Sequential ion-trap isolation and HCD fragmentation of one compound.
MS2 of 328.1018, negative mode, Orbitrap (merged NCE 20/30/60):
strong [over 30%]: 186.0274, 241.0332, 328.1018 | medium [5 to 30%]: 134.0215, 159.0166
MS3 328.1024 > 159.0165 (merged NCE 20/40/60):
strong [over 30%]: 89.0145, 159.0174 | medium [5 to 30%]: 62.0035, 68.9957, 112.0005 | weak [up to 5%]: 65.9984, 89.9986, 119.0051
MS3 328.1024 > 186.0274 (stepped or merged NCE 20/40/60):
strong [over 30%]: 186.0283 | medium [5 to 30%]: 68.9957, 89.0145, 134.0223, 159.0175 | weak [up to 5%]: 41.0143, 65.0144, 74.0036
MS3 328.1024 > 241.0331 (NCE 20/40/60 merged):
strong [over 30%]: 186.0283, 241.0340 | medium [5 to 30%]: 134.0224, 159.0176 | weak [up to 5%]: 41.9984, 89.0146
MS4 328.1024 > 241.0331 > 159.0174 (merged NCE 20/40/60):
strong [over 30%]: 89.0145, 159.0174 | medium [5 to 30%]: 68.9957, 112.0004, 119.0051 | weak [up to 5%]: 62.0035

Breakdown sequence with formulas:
C13H13F3N5O2- -(C6H10N2O2)-> C7H3F3N3-
Fragmented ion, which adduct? [M-H]-. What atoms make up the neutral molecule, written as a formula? C13H14F3N5O2. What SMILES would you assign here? O=C(NCc1nnc2cc(C(F)(F)F)ccn12)N1CCOCC1.
